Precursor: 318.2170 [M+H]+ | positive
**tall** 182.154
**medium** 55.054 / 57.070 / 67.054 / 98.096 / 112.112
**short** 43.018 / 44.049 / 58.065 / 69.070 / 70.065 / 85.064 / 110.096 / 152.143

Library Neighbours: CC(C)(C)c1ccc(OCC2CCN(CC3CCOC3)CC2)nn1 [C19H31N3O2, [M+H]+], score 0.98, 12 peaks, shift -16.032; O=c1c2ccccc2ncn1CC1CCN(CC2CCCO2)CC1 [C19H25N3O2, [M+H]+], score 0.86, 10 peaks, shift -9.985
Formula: C18H27N3O2
Diagnostic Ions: 57.070 = butyl cation
Smiles: c1nc(OCC2CCN(CC3CCOC3)CC2)cc(C2CC2)n1
Instrument: Orbitrap ID-X
Collision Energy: NCE 60%
